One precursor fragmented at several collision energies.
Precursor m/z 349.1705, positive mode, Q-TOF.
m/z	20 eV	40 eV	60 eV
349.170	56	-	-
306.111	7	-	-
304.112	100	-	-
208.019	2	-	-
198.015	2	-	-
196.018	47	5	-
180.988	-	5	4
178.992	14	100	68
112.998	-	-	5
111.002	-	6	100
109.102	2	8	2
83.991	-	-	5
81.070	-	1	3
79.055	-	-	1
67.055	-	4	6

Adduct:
[M+H]+
Formula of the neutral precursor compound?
C17H24N4O2S
Give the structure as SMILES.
CN(C)C1(CNC(=O)c2cnc3sccn3c2=O)CCCCCC1
